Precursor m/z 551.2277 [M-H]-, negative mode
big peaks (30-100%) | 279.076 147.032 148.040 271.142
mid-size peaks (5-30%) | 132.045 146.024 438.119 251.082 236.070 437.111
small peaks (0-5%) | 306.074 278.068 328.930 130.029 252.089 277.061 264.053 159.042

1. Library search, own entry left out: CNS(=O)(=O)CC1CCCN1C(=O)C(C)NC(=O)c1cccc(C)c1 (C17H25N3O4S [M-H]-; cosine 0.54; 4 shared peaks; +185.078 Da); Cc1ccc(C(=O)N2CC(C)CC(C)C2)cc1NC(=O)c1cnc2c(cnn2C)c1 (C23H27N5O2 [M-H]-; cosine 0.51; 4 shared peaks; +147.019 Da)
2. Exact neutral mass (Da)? 552.2348
3. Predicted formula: C30H31F3N4O3
4. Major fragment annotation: 279.076 C16H11N2O3-, 271.142 C14H18F3N2-, 148.040 C8H6NO2-, 146.024 C8H4NO2-, 132.045 C8H6NO-
5. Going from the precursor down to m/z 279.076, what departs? C14H19F3N2
6. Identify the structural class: Benzenoids > Benzene and substituted derivatives > Anilides
7. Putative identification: DDR1-IN-1
8. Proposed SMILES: CCN1CCN(Cc2ccc(C(=O)Nc3ccc(C)c(Oc4ccc5c(c4)CC(=O)N5)c3)cc2C(F)(F)F)CC1
9. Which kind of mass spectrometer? Orbitrap ID-X
10. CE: 60% (normalized)
